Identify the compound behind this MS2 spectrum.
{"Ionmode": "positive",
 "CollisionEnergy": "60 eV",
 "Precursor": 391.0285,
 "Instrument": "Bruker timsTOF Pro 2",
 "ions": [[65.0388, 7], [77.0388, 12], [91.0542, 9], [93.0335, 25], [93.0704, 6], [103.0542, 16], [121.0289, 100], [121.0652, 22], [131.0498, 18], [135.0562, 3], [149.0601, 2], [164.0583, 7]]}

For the [M+H]+ case the neutral comes to 391.0285 - 1.0073 = 390.0212 Da.
Elemental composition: C17H15BrN2O4, -0.8 ppm, RDBE 11.
Main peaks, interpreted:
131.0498 C9H7O+, loss of C8H9BrN2O3
121.0652 C8H9O+, loss of C9H7BrN2O3
121.0289 C7H5O2+, loss of C10H11BrN2O2
103.0542 C8H7+, loss of C9H9BrN2O4
93.0335 C6H5O+, loss of C11H11BrN2O3
Bond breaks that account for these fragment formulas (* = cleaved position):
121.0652 *c1ccccc1OCC
121.0289 *Oc1ccccc1C(*)=O
93.0335 *Oc1ccccc1*
Our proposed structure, c12cc(Br)c(NC(=O)c3ccccc3OCC)cc1OCC(=O)N2, matches the formula C17H15BrN2O4.
